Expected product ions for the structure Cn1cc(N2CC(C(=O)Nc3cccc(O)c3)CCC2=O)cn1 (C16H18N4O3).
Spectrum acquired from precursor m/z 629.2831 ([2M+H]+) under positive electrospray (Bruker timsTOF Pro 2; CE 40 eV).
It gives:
{110.072, 8%} "C5H8N3+";{206.083, 12%};{206.092, 2%} "C10H12N3O2+";{315.146, 100%} "C16H19N4O3+"
